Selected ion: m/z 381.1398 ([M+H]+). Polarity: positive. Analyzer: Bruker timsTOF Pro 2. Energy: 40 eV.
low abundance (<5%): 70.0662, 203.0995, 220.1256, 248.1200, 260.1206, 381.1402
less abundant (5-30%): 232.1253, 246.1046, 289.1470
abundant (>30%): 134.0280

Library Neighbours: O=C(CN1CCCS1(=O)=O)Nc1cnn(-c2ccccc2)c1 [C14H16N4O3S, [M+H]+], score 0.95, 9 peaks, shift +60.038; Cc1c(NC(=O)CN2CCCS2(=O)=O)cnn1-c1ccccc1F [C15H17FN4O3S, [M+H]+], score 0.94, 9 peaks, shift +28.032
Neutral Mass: 380.1318
Candidate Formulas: C9H23ClF2N8O2S (+1.0 ppm), C17H21FN4O3S (+1.8 ppm), C15H18F2N8S (-4.7 ppm); 129 CHNOPSFCl formulas within 10 ppm
Formula: C17H21FN4O3S
Smiles: CCCc1c(NC(=O)CN2CCCS2(=O)=O)cnn1-c1ccc(F)cc1
